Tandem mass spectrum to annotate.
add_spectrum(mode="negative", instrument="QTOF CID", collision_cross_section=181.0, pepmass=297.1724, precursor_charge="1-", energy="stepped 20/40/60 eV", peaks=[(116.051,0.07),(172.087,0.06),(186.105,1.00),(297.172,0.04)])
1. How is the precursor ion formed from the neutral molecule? [M-H]-
2. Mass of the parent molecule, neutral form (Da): 298.1794
3. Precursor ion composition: C17H21N4O-
4. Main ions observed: 186.105 C11H12N3-, 172.087 C10H10N3-
5. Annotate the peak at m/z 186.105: C11H12N3-
6. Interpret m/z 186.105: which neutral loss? C6H9NO
7. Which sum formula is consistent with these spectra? C17H22N4O
8. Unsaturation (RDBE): 9
9. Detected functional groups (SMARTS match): amide, benzene ring
10. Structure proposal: Cc1cccc(-c2nc(C)nn2CC(=O)NC2CCCC2)c1
